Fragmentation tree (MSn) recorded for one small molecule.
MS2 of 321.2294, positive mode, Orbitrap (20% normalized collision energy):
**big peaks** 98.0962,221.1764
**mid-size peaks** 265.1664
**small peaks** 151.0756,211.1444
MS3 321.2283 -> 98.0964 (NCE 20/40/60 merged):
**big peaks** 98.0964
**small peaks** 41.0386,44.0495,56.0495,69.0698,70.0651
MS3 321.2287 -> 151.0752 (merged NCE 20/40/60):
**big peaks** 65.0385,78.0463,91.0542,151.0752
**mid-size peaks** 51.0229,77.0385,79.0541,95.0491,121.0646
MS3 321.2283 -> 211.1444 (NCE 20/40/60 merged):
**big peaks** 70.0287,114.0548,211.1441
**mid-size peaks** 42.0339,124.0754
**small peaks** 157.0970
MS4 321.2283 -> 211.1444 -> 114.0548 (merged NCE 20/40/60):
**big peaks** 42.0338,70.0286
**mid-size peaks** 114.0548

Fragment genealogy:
C17H29N4O2+ -(C11H17N3O2)-> C6H12N+
C17H29N4O2+ -(C8H18N4)-> C9H11O2+
C17H29N4O2+ -(C6H10N2)-> C11H19N2O2+ -(C6H11N)-> C5H8NO2+
- PRECURSOR_TYPE: [M+H]+
- what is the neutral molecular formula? C17H28N4O2
- Annotation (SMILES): Cc1cnc(N(C)CC2CCN(C(=O)OC(C)(C)C)CC2)nc1
